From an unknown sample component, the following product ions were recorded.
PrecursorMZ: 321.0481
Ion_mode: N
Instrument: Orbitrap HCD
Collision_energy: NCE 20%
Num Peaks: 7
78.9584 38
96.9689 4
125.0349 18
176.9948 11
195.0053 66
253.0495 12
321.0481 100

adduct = [M-H]-
formula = C10H15N2O8P
smiles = OP(=O)(O)OCC1OC(n2cc(C)c(=O)[nH]c2=O)CC1O
name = 5'-Thymidylic acid
